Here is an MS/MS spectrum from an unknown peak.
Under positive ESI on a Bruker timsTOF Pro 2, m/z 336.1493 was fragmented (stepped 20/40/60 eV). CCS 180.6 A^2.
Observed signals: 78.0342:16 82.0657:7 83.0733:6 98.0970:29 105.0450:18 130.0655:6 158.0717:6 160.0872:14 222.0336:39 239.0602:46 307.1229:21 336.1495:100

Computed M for [M+H]+: 336.1493 - 1.0073 = 335.1420
Of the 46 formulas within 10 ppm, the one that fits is C15H21N5O2S (+1.3 ppm, RDBE 8).
Product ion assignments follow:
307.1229 C14H19N4O2S+, loss of CH3N
239.0602 C9H11N4O2S+, loss of C6H11N
222.0336 C9H8N3O2S+, loss of C6H14N2
160.0872 C9H10N3+, loss of C6H12N2O2S
158.0717 C9H8N3+, loss of C6H14N2O2S
98.0970 C6H12N+, loss of C9H10N4O2S
83.0733 C5H9N+, loss of C10H13N4O2S
82.0657 C5H8N+, loss of C10H14N4O2S
78.0342 C5H4N+, loss of C10H18N4O2S
The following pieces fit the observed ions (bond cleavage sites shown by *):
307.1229 *CC(NS(=O)(=O)c1cnn(-c2ccccn2)c1C)C(*)(C)C
239.0602 *NS(=O)(=O)c1cnn(-c2ccccn2)c1C
222.0336 *S(=O)(=O)c1cnn(-c2ccccn2)c1C
160.0872 *c1cnn(-c2ccccn2)c1C
Structure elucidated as N(C1CCNC1(C)C)S(=O)(=O)c1cnn(-c2ccccn2)c1C; its formula is C15H21N5O2S.
